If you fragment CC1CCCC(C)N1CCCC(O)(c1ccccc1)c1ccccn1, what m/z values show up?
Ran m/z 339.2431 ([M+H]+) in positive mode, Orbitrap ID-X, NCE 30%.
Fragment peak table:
226.1226 / 999
126.1277 / 111
339.2429 / 67
208.1122 / 66
260.2007 / 29
152.1434 / 26
